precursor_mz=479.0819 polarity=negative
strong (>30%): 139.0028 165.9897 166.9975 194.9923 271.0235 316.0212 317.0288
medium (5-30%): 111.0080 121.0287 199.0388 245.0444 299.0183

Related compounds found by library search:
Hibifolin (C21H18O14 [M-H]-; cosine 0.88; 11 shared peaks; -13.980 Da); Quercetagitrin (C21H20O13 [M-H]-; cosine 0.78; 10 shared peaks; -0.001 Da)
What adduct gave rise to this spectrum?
[M-H]-
Exact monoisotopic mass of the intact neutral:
480.0904
Which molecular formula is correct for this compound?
C21H20O13
Calculated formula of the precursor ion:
C21H19O13-
Which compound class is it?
Phenylpropanoids and polyketides / Flavonoids
Biosynthetic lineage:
Shikimates and Phenylpropanoids / Flavonoids
Which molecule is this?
Gossypin
Best-matching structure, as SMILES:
c1(-c2oc3c(OC4OC(CO)C(O)C(O)C4O)c(O)cc(O)c3c(=O)c2O)ccc(O)c(O)c1
Where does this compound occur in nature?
Phedimus kamtschaticus
MS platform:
Orbitrap ID-X
CE:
NCE 60
